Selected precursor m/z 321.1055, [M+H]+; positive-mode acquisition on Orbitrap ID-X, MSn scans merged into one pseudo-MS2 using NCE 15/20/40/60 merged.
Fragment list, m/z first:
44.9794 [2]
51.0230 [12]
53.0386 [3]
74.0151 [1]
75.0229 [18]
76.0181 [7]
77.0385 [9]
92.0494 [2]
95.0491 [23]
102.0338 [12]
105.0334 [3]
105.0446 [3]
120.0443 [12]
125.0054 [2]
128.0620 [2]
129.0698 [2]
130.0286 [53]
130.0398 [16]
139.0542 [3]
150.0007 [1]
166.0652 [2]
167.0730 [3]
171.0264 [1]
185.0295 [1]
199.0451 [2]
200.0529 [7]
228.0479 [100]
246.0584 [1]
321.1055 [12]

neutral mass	320.0983
formula	C19H16N2OS
fragments	228.0479 C13H10NOS+, 130.0286 C8H4NO+, 75.0229 C6H3+
diagnostic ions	105.0334 = benzoyl; 77.0385 = phenyl
groups	lactam; aniline nitrogen; benzene ring; thiophene
smiles	Cc1ccc(C2Nc3ccccc3C(=O)N2c2ccccc2)s1
